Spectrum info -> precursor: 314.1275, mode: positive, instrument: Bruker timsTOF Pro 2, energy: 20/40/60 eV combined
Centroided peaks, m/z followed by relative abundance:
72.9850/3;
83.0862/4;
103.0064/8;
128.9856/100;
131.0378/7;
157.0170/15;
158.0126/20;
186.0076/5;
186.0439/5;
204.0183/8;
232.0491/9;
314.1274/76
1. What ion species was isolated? [M+H]+
2. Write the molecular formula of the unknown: C14H20ClN3O3
3. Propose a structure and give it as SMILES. C1CCCCC1N(CC(=O)O)C(=O)c1c(Cl)cnn1CC
